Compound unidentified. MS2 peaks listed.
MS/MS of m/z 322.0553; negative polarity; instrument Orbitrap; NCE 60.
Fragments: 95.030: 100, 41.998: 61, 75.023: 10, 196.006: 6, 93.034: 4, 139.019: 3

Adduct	[M-H]-
Formula	C15H14FNO4S
Rdbe	9
Groups	sulfonamide, carbamate, benzene ring, aryl fluoride
Smiles	Cc1ccc(S(=O)(=O)NC(=O)OCc2ccccc2F)cc1
